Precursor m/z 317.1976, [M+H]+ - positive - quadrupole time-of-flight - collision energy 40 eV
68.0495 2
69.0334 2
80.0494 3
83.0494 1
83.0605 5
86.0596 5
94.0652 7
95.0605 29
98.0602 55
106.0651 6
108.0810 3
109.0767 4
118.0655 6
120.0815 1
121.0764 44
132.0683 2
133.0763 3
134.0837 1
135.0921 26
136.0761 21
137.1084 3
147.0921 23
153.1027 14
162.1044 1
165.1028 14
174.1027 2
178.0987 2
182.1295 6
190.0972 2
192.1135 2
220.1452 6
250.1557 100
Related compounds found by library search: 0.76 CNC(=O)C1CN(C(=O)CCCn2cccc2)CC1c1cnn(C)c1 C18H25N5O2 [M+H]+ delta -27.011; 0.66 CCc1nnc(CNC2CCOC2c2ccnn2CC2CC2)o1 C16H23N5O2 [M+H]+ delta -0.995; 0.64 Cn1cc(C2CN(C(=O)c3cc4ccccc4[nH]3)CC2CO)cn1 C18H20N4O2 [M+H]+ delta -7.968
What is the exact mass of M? 316.1899
Elemental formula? C17H24N4O2
Proposed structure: C1C(CO)C(c2cnn(C)c2)CN1C(=O)CCCn1cccc1
